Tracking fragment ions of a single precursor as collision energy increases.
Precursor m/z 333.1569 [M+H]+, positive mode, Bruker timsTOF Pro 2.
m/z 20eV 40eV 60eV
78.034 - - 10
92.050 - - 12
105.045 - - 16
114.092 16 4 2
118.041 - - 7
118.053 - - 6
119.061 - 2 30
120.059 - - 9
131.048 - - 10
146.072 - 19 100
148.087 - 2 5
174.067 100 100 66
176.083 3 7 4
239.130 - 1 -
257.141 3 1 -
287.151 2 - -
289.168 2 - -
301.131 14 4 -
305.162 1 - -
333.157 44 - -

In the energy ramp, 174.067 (C9H8N3O+) starts as the base peak and 146.072 (C8H8N3+) ends as it.
Q: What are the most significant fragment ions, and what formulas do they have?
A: 301.131 C15H17N4O3+; 174.067 C9H8N3O+; 146.072 C8H8N3+; 114.092 C6H12NO+; 92.050 C6H6N+
Q: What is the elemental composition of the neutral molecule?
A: C16H20N4O4
Q: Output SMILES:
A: C1(COC)(C(=O)O)CCCN1C(=O)c1cnc2c(c1)c(C)nn2C
